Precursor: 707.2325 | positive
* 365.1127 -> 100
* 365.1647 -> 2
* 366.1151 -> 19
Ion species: [2M+Na]+
Neutral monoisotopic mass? 342.1216
What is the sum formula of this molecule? C18H18N2O5
Degree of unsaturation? 11
Instrument: Bruker timsTOF Pro 2
CE: 60 eV
Collision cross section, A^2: 247.2
